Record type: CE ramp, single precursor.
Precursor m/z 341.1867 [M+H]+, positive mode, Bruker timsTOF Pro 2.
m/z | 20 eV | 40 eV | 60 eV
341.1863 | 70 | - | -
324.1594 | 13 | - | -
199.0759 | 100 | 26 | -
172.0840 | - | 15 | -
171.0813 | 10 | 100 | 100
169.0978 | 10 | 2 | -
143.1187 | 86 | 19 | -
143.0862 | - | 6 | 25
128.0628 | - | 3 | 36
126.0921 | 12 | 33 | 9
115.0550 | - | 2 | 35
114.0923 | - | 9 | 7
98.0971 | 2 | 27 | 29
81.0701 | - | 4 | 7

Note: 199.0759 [C13H11O2+] is the top peak at low CE, replaced by 171.0813 [C12H11O+] once the energy is high.
formula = C20H24N2O3
smiles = CC1CCC(C(N)=O)CN1C(=O)Cc1coc2cc3c(cc12)CCC3
